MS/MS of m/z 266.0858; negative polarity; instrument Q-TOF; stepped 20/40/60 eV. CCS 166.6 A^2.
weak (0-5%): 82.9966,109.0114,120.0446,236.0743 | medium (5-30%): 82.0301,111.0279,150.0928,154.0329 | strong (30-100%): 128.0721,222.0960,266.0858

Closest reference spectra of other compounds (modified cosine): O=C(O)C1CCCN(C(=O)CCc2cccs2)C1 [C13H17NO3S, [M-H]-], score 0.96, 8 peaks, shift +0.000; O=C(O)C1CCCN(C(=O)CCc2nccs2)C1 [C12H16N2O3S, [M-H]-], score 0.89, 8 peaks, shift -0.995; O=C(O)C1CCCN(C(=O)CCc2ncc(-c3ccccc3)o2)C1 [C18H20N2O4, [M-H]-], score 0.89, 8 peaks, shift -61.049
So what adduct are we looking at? [M-H]-
Neutral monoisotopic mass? 267.0929
Which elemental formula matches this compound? C13H17NO3S
Give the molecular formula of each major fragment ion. 222.0960 C12H16NOS-; 154.0329 C7H8NOS-; 150.0928 C9H12NO-; 128.0721 C6H10NO2-; 111.0279 C6H7S-; 82.9966 C4H3S-; 82.0301 C4H4NO-
What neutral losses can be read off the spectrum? CO2 (carbon dioxide) to 222.0960
Best-matching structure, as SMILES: CC1(C(=O)O)CCN(C(=O)CCc2cccs2)C1
